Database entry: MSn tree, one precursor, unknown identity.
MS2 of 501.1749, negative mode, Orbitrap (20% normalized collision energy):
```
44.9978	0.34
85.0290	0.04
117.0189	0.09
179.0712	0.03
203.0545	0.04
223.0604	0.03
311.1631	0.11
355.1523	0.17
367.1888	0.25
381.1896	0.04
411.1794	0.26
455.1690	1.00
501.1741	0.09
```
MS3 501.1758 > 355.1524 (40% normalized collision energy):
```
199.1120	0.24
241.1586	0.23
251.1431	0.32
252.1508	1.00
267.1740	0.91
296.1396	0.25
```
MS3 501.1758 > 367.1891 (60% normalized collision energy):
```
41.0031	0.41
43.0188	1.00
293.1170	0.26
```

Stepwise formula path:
C26H29O10- -(C5H6O5)-> C21H23O5-
C26H29O10- -(C3H2O6)-> C23H27O4-
adduct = [M+HCOO]-
formula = C25H28O8
class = Furopyrans
smiles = C123OC45C(=O)OC(C)(C(=C)C4(C(=O)OC5C)C1(C)CCC1(C=CC(=O)OC1(C)C)C2=C)C3O
name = Dehydroaustinol
reported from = Penicillium simplicissimum, Aspergillus nidulans and others
